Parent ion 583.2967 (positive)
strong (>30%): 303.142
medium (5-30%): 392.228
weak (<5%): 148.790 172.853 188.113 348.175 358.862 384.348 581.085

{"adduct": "[2M+Na]+", "formula": "C13H20N4O3", "fragments": "303.142 C13H20N4NaO3+", "instrument": "Bruker timsTOF Pro 2", "collision_energy": "20 eV", "ccs": "281.5"}
